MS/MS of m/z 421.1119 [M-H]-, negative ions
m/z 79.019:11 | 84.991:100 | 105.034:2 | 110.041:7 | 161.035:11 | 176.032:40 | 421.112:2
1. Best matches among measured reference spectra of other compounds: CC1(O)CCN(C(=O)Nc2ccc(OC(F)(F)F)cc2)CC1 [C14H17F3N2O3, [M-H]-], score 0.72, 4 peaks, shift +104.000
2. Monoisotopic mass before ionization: 422.1202
3. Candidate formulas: C19H21Cl2FN6 (+0.7 ppm), C14H26ClF3N4OS2 (+0.7 ppm), C12H14F4N10O3 (+1.3 ppm), C19H17F3N4O4 (-2.4 ppm), C12H17F3N10O2S (-4.0 ppm); 117 CHNOPSFCl formulas within 5 ppm
4. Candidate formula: C19H17F3N4O4
5. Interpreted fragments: 161.035 C8H5N2O2-; 84.991 CF3O-
6. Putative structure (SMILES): O=C(NCCCn1nc(-c2ccco2)ccc1=O)Nc1ccc(OC(F)(F)F)cc1
7. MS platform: Orbitrap ID-X, MSn scans merged into one pseudo-MS2
8. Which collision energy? merged NCE 15/20/30/40/60
